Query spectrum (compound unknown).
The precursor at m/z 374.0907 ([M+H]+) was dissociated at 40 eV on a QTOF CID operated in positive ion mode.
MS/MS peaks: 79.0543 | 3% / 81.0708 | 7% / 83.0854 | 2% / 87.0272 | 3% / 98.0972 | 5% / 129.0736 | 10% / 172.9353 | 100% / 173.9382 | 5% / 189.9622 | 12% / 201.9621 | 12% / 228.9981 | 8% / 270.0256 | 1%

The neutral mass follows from [M+H]+ as 374.0907 - 1.0073 = 373.0834 Da.
The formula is C15H24BrN3OS (+2.9 ppm, RDBE 5).
Peak-by-peak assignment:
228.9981 C8H10BrN2O+, loss of C7H15NS
201.9621 C5H5BrN3O+, loss of C10H20S
189.9622 C4H5BrN3O+, loss of C11H20S
172.9353 C4H2BrN2O+, loss of C11H23NS
129.0736 C7H13S+, loss of C8H12BrN3O
98.0972 C6H12N+, loss of C9H13BrN2OS
81.0708 C6H9+, loss of C9H16BrN3OS
Assign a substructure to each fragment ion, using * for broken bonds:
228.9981 *C(=O)c1nn(C(C)(C)C)cc1Br
201.9621 *CNC(=O)c1nn(*)cc1Br
189.9622 *NC(=O)c1nn(*)cc1Br
172.9353 *C(=O)c1nn(*)cc1Br
We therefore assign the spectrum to CSCC1(CCNC(=O)c2nn(C(C)(C)C)cc2Br)CC1, a compound of formula C15H24BrN3OS.
Caveat: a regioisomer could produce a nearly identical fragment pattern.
